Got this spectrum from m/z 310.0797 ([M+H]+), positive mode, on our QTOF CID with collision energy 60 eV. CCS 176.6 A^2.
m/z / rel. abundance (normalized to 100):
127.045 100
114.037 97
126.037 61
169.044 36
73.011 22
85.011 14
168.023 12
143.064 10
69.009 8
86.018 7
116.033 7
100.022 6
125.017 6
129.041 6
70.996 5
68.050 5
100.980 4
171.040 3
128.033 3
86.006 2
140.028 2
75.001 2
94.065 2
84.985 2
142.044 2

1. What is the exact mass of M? 309.0718
2. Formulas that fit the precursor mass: C12H7N9O2 (+0.5 ppm), C10H16ClN3O6 (-1.1 ppm), C19H13ClFN (+1.2 ppm), C12H15N5OS2 (+2.0 ppm), C12H9F6N3 (+7.6 ppm); 59 CHNOPSFCl formulas within 10 ppm
3. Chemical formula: C12H15N5OS2
4. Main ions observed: 169.044 C7H9N2OS+, 168.023 C6H6N3OS+, 143.064 C6H11N2S+, 127.045 C6H9NS+, 126.037 C6H8NS+, 114.037 C5H8NS+, 100.022 C4H6NS+, 69.009 C2HN2O+
5. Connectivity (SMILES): Cc1nc(C)c(CNC(=O)Nc2nnc(C3CC3)s2)s1
